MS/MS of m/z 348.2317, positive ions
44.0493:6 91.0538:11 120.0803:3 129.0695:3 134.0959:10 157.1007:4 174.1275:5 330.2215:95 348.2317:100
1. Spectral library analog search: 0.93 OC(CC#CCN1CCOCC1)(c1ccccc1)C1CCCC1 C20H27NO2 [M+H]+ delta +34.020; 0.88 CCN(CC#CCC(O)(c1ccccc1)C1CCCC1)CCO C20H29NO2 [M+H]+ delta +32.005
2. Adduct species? [M+H]+
3. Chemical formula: C24H29NO
4. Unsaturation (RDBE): 11
5. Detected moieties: alcohol; tertiary amine; benzene ring; alkyne
6. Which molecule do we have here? 5-[benzyl(methyl)amino]-1-cyclopentyl-1-phenylpent-3-yn-1-ol
7. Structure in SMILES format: CN(CC#CCC(O)(c1ccccc1)C1CCCC1)Cc1ccccc1
8. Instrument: Orbitrap ID-X
9. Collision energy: NCE 20
